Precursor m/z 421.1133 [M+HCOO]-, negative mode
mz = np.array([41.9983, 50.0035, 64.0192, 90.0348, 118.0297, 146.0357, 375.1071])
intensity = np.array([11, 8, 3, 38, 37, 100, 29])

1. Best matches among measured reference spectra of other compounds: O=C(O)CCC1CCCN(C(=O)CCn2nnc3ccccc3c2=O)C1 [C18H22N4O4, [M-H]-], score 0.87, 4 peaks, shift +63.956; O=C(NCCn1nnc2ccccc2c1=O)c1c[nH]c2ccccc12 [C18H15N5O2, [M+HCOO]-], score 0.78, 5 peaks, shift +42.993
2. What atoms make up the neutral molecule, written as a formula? C18H15F3N4O2
3. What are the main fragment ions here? 146.0357 C7H4N3O-; 118.0297 C7H4NO-; 90.0348 C6H4N-
4. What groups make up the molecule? amide; benzene ring; trifluoromethyl
5. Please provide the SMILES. O=C(CCCn1nnc2ccccc2c1=O)Nc1ccc(C(F)(F)F)cc1
6. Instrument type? Orbitrap ID-X, MSn scans merged into one pseudo-MS2
7. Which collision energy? merged NCE 15/20/40/60
